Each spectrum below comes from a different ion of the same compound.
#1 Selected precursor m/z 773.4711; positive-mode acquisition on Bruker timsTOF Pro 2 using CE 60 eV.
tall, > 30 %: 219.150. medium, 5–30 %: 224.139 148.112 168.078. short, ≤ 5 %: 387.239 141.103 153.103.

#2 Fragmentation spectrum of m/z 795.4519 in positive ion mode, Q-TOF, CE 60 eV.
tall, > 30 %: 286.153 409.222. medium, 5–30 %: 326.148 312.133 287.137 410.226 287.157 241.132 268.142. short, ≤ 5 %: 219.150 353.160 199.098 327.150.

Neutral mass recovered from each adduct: 386.2319 from 773.4711 as [2M+H]+; 386.2313 from 795.4519 as [2M+Na]+.
{"formula": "C21H30N4O3", "fragments": "from the [2M+Na]+ precursor, 409.222 C21H30N4NaO3+, 286.153 C14H21N3NaO2+, 268.142 C14H19N3NaO+, 241.132 C13H18N2NaO+, 219.150 C13H19N2O+", "name": "N-(3-tert-butyl-1,2-oxazol-5-yl)-2-[methyl({[(2,4,6-trimethylphenyl)carbamoyl]methyl})amino]acetamide", "smiles": "Cc1cc(C)c(NC(=O)CN(C)CC(=O)Nc2cc(C(C)(C)C)no2)c(C)c1"}
